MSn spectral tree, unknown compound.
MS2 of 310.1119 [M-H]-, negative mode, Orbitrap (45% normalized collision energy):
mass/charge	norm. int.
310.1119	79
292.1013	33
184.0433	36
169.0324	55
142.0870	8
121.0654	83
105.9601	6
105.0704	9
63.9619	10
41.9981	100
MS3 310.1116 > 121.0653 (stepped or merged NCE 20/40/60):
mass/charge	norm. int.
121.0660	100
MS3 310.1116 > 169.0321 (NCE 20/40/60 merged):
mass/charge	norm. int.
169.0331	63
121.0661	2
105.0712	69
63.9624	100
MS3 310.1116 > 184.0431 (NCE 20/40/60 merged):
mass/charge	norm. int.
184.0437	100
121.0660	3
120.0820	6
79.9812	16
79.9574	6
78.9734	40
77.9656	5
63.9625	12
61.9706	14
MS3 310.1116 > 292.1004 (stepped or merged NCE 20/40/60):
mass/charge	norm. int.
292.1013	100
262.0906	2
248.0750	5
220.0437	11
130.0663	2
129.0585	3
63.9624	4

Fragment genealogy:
C15H20NO4S- -(C7H11NO2)-> C8H9O2S-
C15H20NO4S- -(C7H10O2)-> C8H10NO2S-
C15H20NO4S- -(H2O)-> C15H18NO3S-
Formula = C15H21NO4S
Smiles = Cc1ccc(S(=O)(=O)NC(=O)C2CCOC(C)C2)c(C)c1
